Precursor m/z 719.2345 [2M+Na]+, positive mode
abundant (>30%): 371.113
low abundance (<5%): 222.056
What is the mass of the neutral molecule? 348.1222
Empirical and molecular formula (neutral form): C19H16N4O3
Instrument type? Bruker timsTOF Pro 2
Energy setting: 40 eV
CCS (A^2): 249.0
